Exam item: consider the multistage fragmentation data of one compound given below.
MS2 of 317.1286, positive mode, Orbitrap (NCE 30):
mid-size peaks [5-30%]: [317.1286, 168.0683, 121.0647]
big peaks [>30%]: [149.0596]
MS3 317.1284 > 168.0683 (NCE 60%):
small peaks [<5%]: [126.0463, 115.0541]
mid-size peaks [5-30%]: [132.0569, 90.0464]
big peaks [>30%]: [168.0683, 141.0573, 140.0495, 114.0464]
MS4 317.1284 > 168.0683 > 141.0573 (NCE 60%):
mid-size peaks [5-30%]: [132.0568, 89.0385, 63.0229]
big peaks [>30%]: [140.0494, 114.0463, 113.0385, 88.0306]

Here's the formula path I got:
C20H17N2O2+ -(C9H9O2)-> C11H8N2+ -(CHN)-> C10H7N+
adduct	[M+H]+
formula	C20H16N2O2
smiles	CC(=O)Oc1ccc(Cn2cnc3cc4ccccc4cc32)cc1
